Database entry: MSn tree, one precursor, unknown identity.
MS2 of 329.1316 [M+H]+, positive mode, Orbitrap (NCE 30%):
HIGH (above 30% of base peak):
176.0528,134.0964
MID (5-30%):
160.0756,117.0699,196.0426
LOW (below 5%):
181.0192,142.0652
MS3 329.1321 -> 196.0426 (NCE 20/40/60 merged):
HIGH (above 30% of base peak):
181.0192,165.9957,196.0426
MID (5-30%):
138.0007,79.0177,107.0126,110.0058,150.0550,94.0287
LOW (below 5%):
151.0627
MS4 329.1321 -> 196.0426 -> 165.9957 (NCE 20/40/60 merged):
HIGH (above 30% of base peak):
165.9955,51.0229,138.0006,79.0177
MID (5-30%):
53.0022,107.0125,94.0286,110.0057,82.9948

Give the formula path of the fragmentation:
C18H21N2O2S+ -(C9H11N)-> C9H10NO2S+ -(C2H6)-> C7H4NO2S+
Q: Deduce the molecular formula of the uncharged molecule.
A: C18H20N2O2S
Q: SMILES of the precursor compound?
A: COc1ccc(OC)c(NC(=S)N2CCc3ccccc3C2)c1
